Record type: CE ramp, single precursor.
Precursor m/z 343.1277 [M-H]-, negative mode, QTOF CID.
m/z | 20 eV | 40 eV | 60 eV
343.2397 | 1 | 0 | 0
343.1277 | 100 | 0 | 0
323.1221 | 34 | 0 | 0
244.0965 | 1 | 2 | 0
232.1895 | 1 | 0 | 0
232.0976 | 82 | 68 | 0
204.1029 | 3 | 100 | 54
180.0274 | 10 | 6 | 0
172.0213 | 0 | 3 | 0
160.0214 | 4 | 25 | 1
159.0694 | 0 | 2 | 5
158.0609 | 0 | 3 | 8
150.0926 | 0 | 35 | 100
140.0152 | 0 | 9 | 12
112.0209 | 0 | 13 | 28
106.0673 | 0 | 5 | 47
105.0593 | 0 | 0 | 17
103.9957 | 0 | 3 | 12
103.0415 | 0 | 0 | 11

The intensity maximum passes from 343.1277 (C16H18F3N2O3-) at low energy to 150.0926 (C9H12NO-) at high energy.
Interpreted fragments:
323.1221 C16H17F2N2O3-; 232.0976 C13H14NO3-; 204.1029 C12H14NO2-; 180.0274 C6H5F3NO2-; 160.0214 C6H4F2NO2-; 150.0926 C9H12NO-; 112.0209 C5H3FNO-; 103.9957 C3F2NO-
Formula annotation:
C16H19F3N2O3
Report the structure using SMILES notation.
C1C(=O)N(CC(F)(F)F)CC1C(=O)Nc1cccc(COCC)c1
